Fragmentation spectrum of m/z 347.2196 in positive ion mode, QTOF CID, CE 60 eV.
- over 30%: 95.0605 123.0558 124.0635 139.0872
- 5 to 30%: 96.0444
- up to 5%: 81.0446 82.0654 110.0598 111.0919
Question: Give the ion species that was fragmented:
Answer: [M+H]+
Question: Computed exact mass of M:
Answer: 346.2117
Question: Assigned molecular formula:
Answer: C17H26N6O2
Question: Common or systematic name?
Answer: 1-{1-[(5-methoxy-1,3-dimethyl-1H-pyrazol-4-yl)methyl]piperidin-3-yl}-N-methyl-1H-pyrazole-3-carboxamide
Question: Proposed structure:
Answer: CNC(=O)c1ccn(C2CCCN(Cc3c(C)nn(C)c3OC)C2)n1
